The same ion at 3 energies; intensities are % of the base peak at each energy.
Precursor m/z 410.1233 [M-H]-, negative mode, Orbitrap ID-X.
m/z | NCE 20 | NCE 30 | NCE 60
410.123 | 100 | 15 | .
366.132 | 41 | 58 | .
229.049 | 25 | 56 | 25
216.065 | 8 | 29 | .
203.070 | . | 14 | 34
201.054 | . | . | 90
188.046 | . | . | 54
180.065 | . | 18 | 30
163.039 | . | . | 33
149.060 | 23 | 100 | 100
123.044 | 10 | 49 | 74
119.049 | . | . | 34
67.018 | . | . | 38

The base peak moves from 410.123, C22H20NO7-, at the lowest energy to 149.060, C9H9O2-, at the highest.
fragments: 366.132 C21H20NO5-, 229.049 C13H9O4-, 216.065 C12H10NO3-, 203.070 C12H11O3-, 201.054 C12H9O3-, 188.046 C11H8O3-, 180.065 C9H10NO3-, 163.039 C9H7O3-
formula: C22H21NO7
class: Organic acids and derivatives > Carboxylic acids and derivatives > Amino acids, peptides, and analogues
name: EiM07-29502
smiles: Cc1cc(O)c2c(C)c(CC(=O)NC(Cc3ccc(O)cc3)C(=O)O)c(=O)oc2c1
